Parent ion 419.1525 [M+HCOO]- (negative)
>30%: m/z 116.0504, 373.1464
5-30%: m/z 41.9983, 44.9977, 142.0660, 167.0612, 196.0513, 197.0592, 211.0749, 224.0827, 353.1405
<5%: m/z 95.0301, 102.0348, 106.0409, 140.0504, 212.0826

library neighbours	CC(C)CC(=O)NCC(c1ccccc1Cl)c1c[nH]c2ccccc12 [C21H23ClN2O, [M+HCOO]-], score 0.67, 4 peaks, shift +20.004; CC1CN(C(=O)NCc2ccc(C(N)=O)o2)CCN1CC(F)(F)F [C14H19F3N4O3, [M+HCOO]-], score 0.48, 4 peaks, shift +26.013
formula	C22H19FN4O
diagnostic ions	41.9983 = cyanate
smiles	Cn1ccnc1C(NC(=O)C1CC1c1ccc(C#N)cc1)c1ccccc1F
instrument	Orbitrap ID-X, MSn scans merged into one pseudo-MS2
collision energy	stepped or merged NCE 15/20/40/60
